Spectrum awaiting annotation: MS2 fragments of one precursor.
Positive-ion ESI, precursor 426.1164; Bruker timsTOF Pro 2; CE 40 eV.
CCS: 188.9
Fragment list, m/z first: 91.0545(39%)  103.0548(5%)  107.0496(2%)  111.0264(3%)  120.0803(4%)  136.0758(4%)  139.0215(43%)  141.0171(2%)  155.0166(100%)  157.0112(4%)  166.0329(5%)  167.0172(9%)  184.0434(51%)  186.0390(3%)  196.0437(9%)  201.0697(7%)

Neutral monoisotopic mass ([M+H]+): 426.1164 - 1.0073 = 425.1091 Da
The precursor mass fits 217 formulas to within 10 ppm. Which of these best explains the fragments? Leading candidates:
C15H24FN3O6S2 +0.2 ppm, 100%
C13H18F3N7O4S -0.4 ppm, 100%
C15H16FN7O7 -0.9 ppm, 100%
C18H23N3O5S2 +2.8 ppm, 98%
While C18H23N3O5S2 and C15H16FN7O7 explain an equal share of the peaks, the assignment goes to C18H23N3O5S2 (+2.8 ppm, RDBE 9).
MS2 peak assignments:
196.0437 C9H10NO2S+, loss of C9H14N2O3S
184.0434 C8H10NO2S+, loss of C10H14N2O3S
167.0172 C8H7O2S+, loss of C10H17N3O3S
155.0166 C7H7O2S+, loss of C11H17N3O3S
139.0215 C7H7OS+, loss of C11H17N3O4S
103.0548 C8H7+, loss of C10H17N3O5S2
91.0545 C7H7+, loss of C11H17N3O5S2; benzyl/tropylium
Our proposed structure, c1(S(N)(=O)=O)ccc(CCNC(=O)CCNS(=O)(=O)c2ccc(C)cc2)cc1, matches the formula C18H23N3O5S2.
